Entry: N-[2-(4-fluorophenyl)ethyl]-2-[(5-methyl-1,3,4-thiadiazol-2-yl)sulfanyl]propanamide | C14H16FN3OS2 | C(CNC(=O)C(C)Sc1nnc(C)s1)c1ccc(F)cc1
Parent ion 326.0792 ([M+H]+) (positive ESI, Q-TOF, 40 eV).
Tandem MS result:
strong (>30%): 83.060 123.061 159.005
medium (5-30%): 101.017 103.055 111.056 138.072 149.075 166.103 186.999
weak (<5%): 188.995
CCS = 165.3
